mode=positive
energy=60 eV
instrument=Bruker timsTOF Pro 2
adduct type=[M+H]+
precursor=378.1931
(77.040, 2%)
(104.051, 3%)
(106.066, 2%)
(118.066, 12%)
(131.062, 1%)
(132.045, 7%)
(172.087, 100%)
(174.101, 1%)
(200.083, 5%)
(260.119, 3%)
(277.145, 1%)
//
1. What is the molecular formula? C21H23N5O2
2. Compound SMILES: CC(=O)N(C)Cc1cccc(NC(=O)Cc2nnc(-c3ccccc3)n2C)c1
3. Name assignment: N-methyl-N-({3-[2-(4-methyl-5-phenyl-4H-1,2,4-triazol-3-yl)acetamido]phenyl}methyl)acetamide
